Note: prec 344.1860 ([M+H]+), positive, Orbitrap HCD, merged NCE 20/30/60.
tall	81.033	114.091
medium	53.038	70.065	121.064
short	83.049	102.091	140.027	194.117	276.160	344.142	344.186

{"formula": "C20H25NO4", "smiles": "c1ccc(CN(C(=O)CCc2ccc(OC)cc2)C2CCOCC2)o1"}
